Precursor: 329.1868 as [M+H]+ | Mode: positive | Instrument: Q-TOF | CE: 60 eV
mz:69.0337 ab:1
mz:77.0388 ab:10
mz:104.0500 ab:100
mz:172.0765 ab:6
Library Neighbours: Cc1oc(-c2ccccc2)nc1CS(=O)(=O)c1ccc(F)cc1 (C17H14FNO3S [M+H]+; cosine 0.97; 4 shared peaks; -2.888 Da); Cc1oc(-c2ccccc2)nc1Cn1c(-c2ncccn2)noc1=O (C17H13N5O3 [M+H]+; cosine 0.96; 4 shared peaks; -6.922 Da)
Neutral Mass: 328.1787
Formula: C19H24N2O3
Fragments: 172.0765 C11H10NO+; 77.0388 C6H5+
Diagnostic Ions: 77.0388 = phenyl
Smiles: Cc1oc(-c2ccccc2)nc1CN1C(C)CC(C(=O)O)CC1C
